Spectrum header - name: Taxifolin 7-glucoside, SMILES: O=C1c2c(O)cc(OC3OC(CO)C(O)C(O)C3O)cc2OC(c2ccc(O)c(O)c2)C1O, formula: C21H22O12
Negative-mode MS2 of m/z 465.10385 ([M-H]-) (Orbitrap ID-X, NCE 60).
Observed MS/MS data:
<peaks>
* 125.02362 | 100 C6H5O3-
* 149.02357 | 14 C8H5O3-
* 151.00285 | 28 C7H3O4-
* 153.01848 | 32 C7H5O4-
* 175.03911 | 10 C10H7O3-
* 177.01836 | 9 C9H5O4-
* 178.99759 | 20 C8H3O5-
* 181.01331 | 15 C8H5O5-
</peaks>
